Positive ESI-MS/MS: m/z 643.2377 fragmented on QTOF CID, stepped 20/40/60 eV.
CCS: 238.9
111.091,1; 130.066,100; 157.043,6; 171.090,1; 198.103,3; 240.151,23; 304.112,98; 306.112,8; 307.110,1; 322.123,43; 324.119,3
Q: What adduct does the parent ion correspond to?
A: [2M+H]+
Q: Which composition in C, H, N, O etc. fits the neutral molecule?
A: C15H19N3O3S
Q: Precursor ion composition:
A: C30H39N6O6S2+
Q: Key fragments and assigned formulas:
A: 157.043 C6H9N2OS+, 130.066 C9H8N+
Q: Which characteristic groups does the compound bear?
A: alcohol; aniline nitrogen; sulfonamide; benzene ring; imidazole
Q: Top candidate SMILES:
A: CC(C)n1cnc(S(=O)(=O)Nc2ccccc2C=CCO)c1
